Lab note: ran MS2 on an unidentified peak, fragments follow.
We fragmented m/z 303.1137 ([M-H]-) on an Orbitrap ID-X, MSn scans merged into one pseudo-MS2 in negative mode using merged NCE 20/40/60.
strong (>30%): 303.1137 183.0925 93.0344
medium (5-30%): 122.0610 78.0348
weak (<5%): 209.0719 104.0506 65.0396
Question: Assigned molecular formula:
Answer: C19H16N2O2
Question: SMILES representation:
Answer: O=C(Nc1ccc(Cc2ccncc2)cc1)c1ccccc1O
